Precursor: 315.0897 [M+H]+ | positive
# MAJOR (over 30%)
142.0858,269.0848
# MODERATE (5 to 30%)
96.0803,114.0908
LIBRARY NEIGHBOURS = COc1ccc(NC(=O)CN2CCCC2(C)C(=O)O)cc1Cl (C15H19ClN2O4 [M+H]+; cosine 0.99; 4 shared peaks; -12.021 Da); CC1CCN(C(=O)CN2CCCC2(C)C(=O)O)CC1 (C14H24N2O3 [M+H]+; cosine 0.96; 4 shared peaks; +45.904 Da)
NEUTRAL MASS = 314.0833
CANDIDATE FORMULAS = C8H16F5N2O3P (+1.8 ppm), C7H13ClF2N8O2 (+2.0 ppm), C14H16ClFN2O3 (-2.9 ppm), C15H14N4O2S (-4.2 ppm); 30 CHNOPSFCl formulas within 5 ppm
FORMULA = C14H16ClFN2O3
FRAGMENTS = 269.0848 C13H15ClFN2O+, 142.0858 C7H12NO2+, 114.0908 C6H12NO+, 96.0803 C6H10N+
SMILES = c1(F)ccc(NC(=O)CN2CCCC2(C)C(=O)O)c(Cl)c1
INSTRUMENT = Orbitrap ID-X
COLLISION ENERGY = NCE 30
